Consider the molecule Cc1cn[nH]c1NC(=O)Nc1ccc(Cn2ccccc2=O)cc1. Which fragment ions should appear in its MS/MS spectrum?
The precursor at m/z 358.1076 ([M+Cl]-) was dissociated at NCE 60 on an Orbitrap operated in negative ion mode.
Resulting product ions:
Major (> 30 %) at m/z 122.0355.
Moderate (5–30 %) at m/z 94.0293; 96.0562.
Minor (≤ 5 %) at m/z 66.0344.
